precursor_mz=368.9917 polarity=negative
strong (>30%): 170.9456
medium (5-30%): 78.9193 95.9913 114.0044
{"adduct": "[M-H]-", "neutral_mass": "369.9987", "formula": "C14H15BrN2O3S", "precursor_ion": "C14H14BrN2O3S-", "fragments": "170.9456 C6H4BrO-, 95.9913 C4H2NS-, 78.9193 Br-", "diagnostic_ions": "78.9193 = bromide", "groups": "amide, alcohol, benzene ring, thiazole, aryl bromide", "smiles": "CC(Oc1ccc(Br)cc1)C(=O)NCc1nc(CO)cs1", "instrument": "Bruker timsTOF Pro 2", "collision_energy": "40 eV", "ccs": "180.0"}
